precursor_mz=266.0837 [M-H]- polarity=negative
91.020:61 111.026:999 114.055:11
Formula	C13H14FNO4
Name	2-[N-cyclopropyl-2-(2-fluorophenoxy)acetamido]acetic acid
Smiles	O=C(O)CN(C(=O)COc1ccccc1F)C1CC1
Instrument	Bruker timsTOF Pro 2
Collision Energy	20/40/60 eV combined
Ccs	160.0
